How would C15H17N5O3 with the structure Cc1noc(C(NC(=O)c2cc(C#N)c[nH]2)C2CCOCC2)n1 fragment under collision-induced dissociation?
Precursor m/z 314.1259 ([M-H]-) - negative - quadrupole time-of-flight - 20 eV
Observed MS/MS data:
- LARGE (over 30%): 314.1262; 230.0939; 226.0625
- MEDIUM (5 to 30%): 273.0998; 134.0364; 200.0833; 255.0892; 91.0307
Collision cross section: 182.1
